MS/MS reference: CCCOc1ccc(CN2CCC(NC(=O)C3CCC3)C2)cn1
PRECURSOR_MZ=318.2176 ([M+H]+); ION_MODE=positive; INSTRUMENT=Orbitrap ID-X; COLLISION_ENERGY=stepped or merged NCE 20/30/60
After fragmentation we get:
 Peak m/z        RA     label
=============================
   53.038         3     C4H5+
   80.049         8    C5H6N+
  108.044       100   C6H6NO+
  150.091        40  C9H12NO+
  318.218        21 C18H28N3O2+
